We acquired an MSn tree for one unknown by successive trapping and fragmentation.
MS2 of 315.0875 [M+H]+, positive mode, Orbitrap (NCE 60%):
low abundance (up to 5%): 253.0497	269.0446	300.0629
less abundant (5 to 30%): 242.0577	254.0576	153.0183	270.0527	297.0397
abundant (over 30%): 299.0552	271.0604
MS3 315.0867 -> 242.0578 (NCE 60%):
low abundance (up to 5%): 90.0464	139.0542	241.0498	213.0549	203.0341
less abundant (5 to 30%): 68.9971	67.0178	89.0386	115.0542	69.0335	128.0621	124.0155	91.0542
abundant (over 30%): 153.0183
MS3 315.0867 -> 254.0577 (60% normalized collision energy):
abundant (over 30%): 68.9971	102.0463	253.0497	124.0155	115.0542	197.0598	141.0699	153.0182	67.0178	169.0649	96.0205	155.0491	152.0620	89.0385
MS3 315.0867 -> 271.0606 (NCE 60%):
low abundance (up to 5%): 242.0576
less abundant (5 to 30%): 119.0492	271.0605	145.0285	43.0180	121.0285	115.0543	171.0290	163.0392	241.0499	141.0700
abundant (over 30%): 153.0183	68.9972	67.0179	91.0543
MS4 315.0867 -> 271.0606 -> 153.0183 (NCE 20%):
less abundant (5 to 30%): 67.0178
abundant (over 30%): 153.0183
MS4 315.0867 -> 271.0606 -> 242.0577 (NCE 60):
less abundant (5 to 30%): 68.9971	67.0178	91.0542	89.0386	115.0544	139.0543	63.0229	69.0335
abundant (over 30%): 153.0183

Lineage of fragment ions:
C17H15O6+ -(C3H5O2)-> C14H10O4+
C17H15O6+ -(C2H5O2)-> C15H10O4+
C17H15O6+ -(C2H4O)-> C15H11O5+ -(CHO)-> C14H10O4+
formula	C17H14O6
smiles	COc1ccc(-c2cc(=O)c3c(O)cc(O)cc3o2)cc1OC
name	4'-METHYLCHRYSOERIOL
